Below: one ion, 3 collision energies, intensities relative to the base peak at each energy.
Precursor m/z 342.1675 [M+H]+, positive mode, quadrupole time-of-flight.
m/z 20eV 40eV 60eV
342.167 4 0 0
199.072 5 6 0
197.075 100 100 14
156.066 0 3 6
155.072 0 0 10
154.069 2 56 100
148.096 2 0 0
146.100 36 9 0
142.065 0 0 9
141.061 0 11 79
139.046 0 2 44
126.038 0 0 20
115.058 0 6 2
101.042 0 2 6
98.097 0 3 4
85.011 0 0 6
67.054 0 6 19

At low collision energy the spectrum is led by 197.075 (C9H13N2OS+); at high energy, 154.069 (C8H12NS+) takes over.
Top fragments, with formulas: 197.075 C9H13N2OS+, 154.069 C8H12NS+, 146.100 C7H16NS+, 141.061 C7H11NS+, 139.046 C7H9NS+, 126.038 C6H8NS+, 67.054 C5H7+
Write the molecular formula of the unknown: C16H27N3OS2
Compound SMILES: CCc1nc(CCNC(=O)N(C)C2CCC(SC)C2)sc1C
